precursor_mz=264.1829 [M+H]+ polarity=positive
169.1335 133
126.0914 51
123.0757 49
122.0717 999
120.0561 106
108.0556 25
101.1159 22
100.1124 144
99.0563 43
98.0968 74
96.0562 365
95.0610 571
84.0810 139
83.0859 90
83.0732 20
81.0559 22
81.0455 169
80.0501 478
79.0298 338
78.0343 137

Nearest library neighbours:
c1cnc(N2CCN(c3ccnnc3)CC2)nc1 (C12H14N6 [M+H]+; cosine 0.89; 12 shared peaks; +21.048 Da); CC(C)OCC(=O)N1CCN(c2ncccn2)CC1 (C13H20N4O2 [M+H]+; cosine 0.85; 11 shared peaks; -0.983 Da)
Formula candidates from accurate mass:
C12H26ClN3O (-3.1 ppm), C13H21N5O (+3.9 ppm), C13H29NS2 (+5.6 ppm), C10H25N5OS (-9.0 ppm); 7 CHNOPSFCl formulas within 10 ppm
Chemical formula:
C13H21N5O
Which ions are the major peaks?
122.0717 C6H8N3+; 100.1124 C6H14N+; 96.0562 C4H6N3+; 95.0610 C5H7N2+; 84.0810 C5H10N+; 81.0455 C4H5N2+; 80.0501 C5H6N+; 79.0298 C4H3N2+
Characteristic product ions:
84.0810 = tetrahydropyridinium (piperidine type)
Molecular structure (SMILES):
CC1CCCN(C(=O)NCCNc2ncccn2)C1
Which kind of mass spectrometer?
Bruker timsTOF Pro 2
CE:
60 eV
